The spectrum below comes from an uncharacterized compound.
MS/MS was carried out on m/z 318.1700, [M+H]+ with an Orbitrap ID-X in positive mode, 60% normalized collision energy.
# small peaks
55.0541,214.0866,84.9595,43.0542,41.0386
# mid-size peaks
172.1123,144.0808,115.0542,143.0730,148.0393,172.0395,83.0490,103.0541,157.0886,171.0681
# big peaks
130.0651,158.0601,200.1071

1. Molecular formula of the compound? C18H23NO4
2. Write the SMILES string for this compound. C(C)CN1C(=O)C(O)(C2COC(C)(C)CC2=O)c2ccccc21
3. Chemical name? 3-(6,6-dimethyl-4-oxotetrahydro-2H-pyran-3-yl)-3-hydroxy-1-propyl-1,3-dihydro-2H-indol-2-one
